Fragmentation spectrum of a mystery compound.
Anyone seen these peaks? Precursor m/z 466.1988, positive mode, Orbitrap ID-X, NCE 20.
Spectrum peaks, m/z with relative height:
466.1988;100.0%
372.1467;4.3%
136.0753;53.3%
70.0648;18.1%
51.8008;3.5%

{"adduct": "[M+H]+", "formula": "C26H23N7O2", "name": "Acalabrutinib", "smiles": "CC#CC(=O)N1CCCC1c1nc(-c2ccc(C(=O)Nc3ccccn3)cc2)c2c(N)nccn12"}
